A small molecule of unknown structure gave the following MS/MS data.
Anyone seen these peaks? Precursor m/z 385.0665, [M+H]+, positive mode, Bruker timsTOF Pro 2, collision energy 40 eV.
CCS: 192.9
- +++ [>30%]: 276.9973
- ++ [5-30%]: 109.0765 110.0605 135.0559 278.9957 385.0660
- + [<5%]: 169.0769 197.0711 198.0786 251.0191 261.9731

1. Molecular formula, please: C18H17BrN4O
2. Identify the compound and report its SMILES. CCc1c(C(=O)Nc2cnccc2C)cnn1-c1ccc(Br)cc1
